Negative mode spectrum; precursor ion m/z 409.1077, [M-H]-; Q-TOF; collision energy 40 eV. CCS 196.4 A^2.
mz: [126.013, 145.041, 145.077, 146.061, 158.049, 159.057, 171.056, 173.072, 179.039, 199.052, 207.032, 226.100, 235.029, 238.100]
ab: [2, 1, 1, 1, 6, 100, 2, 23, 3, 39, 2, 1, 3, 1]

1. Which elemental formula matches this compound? C21H19ClN4O3
2. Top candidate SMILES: Cc1nc2ccccc2c(=O)n1CC(=O)NC1CCN(c2ccc(Cl)cc2)C1=O
